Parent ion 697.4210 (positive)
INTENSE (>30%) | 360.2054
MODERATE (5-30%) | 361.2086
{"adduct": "[2M+Na]+", "formula": "C21H27N3O", "fragments": "360.2054 C21H27N3NaO+", "instrument": "Bruker timsTOF Pro 2", "collision_energy": "20 eV", "ccs": "260.7"}
